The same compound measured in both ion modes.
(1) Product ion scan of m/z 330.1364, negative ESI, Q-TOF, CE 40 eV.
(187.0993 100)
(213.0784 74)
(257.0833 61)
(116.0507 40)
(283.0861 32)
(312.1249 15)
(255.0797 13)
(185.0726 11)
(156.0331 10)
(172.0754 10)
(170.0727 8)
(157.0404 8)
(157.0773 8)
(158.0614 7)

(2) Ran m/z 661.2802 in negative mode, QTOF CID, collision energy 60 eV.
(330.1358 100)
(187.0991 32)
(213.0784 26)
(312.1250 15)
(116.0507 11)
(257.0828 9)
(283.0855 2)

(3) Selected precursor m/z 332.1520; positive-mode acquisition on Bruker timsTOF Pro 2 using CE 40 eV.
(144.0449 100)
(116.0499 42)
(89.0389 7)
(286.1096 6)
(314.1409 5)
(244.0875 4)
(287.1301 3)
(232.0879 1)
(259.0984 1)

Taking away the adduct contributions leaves 331.1437 from 330.1364 as [M-H]-; 331.1437 from 661.2802 as [2M-H]-; 331.1447 from 332.1520 as [M+H]+.
Predicted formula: C19H17N5O. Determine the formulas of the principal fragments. from the [M-H]- precursor, 312.1249 C19H14N5-; 257.0833 C16H9N4-; 213.0784 C11H9N4O-; 187.0993 C10H11N4-; 116.0507 C8H6N-. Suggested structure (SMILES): CCc1n[nH]c(-c2ccccc2NC(=O)c2ccc(CC#N)cc2)n1.
